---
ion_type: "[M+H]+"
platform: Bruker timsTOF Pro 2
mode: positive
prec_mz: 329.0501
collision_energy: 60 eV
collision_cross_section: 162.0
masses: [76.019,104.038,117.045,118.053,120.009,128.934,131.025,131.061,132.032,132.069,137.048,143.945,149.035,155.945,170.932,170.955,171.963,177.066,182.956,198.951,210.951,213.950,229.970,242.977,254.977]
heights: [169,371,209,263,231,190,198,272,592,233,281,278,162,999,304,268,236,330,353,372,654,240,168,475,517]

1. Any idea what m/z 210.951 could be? C7H4BrN2O+
2. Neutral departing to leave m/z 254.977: C4H10O
3. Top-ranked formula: C13H17BrN2O3
4. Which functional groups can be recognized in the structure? ester; methoxy; pyridine; aryl bromide
5. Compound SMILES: COC(=O)c1ccnc(N2CCCOC(C)C2)c1Br
